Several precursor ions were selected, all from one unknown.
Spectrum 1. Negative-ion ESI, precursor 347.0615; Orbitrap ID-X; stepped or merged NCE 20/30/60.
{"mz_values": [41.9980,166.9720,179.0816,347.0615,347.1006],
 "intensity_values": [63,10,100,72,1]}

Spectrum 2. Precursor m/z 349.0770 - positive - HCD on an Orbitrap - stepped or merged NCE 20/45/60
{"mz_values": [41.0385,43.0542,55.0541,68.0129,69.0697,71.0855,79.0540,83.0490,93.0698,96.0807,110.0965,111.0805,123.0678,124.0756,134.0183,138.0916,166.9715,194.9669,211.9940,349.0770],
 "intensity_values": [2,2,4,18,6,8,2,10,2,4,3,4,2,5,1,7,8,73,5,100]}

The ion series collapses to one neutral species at 348.0688 from 347.0615 as [M-H]-, 348.0697 from 349.0770 as [M+H]+.
Question: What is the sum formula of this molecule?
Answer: C17H17ClN2O2S
Question: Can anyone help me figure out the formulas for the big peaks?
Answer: from the [M+H]+ precursor, 194.9669 C9H4ClOS+; 166.9715 C8H4ClS+; 83.0490 C5H7O+; 71.0855 C5H11+; 68.0129 C3H2NO+
Question: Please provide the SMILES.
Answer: CC1(C)CC(=O)CC(=NNC(=O)c2sc3ccccc3c2Cl)C1
Question: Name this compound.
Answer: 3-Chloro-N'-[(1Z)-3,3-dimethyl-5-oxocyclohexylidene]-1-benzothiophene-2-carbohydrazide
